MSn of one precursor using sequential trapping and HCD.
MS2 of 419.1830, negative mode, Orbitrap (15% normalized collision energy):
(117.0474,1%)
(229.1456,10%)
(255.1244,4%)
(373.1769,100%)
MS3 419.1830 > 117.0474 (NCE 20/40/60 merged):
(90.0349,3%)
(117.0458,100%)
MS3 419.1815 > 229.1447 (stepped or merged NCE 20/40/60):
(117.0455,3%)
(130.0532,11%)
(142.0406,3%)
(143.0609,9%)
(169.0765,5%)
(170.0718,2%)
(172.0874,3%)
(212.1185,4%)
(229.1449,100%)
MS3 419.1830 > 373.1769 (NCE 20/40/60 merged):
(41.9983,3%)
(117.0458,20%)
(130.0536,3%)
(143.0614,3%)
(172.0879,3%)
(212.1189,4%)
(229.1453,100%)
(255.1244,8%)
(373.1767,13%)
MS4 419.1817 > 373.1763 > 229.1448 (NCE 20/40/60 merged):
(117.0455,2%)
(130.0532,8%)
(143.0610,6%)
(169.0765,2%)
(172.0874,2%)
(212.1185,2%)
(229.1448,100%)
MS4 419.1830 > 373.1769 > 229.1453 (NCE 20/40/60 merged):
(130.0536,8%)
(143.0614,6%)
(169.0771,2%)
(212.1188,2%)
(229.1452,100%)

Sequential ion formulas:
C22H23N6O3- -(C9H6N2O3)-> C13H17N4-
C22H23N6O3- -(CH2O2)-> C21H21N6O- -(C8H4N2O)-> C13H17N4-
C22H23N6O3- -(CH2O2)-> C21H21N6O- -(C8H4N2O)-> C13H17N4-
ADDUCT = [M+HCOO]-
FORMULA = C21H22N6O
CLASS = N-phenylureas
SMILES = CN1CCC(NC(=O)Nc2ccc(C#N)cc2)CC1c1nc2ccccc2[nH]1
NAME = Glasdegib
